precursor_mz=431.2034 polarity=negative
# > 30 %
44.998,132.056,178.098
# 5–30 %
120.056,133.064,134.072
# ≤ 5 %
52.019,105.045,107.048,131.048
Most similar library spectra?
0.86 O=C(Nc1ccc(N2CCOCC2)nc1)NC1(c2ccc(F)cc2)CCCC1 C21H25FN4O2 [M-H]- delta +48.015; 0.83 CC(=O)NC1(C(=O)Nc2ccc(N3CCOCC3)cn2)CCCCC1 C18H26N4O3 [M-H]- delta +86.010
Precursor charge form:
[M+HCOO]-
Which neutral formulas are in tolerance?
C24H28F2O2 (-1.4 ppm), C15H30F3N4O2P (-1.7 ppm), C19H26N6O3 (-3.7 ppm); 41 CHNOPSFCl formulas within 5 ppm
MolecularFormula:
C19H26N6O3
Label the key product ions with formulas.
178.098 C9H12N3O-, 134.072 C7H8N3-, 133.064 C7H7N3-, 132.056 C7H6N3-, 120.056 C6H6N3-
From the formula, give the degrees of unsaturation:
10
Top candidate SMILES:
c1(C2OCCCC2NC(=O)Nc2ccc(N3CCOCC3)nc2)cnn(C)c1
MS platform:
Orbitrap ID-X
Collision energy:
60% (normalized)
